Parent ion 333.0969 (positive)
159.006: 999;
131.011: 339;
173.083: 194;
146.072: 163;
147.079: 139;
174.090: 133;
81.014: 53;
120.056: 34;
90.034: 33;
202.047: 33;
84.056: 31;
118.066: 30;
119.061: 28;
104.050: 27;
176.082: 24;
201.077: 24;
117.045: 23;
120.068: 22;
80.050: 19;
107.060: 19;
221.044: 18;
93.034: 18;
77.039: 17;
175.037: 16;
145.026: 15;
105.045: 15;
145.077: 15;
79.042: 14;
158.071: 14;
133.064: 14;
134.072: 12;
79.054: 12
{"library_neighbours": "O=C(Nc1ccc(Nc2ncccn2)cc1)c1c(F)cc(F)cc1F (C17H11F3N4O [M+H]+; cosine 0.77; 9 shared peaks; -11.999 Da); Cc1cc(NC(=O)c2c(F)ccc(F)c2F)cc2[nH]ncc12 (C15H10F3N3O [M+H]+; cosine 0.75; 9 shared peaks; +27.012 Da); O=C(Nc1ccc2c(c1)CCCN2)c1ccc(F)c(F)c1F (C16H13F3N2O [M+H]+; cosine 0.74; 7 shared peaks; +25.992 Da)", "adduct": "[M+H]+", "formula": "C16H11F3N4O", "groups": "amide, benzene ring, aryl fluoride", "smiles": "Cc1nncn1-c1cccc(NC(=O)c2cc(F)c(F)cc2F)c1", "instrument": "Bruker timsTOF Pro 2", "collision_energy": "60 eV", "ccs": "178.6"}
